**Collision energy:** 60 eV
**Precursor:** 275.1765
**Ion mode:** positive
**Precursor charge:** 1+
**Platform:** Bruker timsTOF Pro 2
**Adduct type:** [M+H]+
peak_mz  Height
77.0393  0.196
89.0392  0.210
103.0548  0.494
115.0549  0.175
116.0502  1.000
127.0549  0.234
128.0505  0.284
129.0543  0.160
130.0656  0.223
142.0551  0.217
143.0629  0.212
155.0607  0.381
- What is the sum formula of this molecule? C16H22N2O2
- Present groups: alcohol, tertiary amine, nitrile, benzene ring, morpholine
- Structure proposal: CC(C)(O)CCN1CCOC(c2cccc(C#N)c2)C1
